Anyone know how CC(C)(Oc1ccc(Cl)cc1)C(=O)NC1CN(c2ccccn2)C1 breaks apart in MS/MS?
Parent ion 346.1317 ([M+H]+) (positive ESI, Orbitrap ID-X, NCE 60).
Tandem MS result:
S (over 30%): 133.0765 / 138.9942 / 131.0608 | M (5 to 30%): 132.0687 / 107.0607 / 176.0827 / 148.0874 / 119.0607 | W (up to 5%): 218.1301 / 149.0952 / 125.0838 / 121.0763 / 110.0603 / 95.0605 / 94.0527
